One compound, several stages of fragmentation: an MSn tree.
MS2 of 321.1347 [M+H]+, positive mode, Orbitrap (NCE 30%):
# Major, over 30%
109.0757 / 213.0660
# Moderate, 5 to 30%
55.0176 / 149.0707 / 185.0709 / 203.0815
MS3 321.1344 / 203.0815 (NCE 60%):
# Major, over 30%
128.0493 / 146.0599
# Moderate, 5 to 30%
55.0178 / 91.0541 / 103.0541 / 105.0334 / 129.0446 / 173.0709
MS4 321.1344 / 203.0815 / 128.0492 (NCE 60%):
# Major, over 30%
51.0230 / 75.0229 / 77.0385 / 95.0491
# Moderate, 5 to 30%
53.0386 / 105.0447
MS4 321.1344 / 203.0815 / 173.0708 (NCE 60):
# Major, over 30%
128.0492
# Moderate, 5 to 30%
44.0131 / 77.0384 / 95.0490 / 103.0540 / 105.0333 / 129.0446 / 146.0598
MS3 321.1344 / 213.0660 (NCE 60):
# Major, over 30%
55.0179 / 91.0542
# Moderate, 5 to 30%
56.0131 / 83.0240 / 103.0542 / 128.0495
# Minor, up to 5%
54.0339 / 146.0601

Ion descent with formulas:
C18H17N4O2+, minus C6H8N2 gives C12H9N2O2+
1. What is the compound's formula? C18H16N4O2
2. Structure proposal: n1(CC(=O)Nc2ncccc2C)cnc(-c2ccccc2)cc1=O
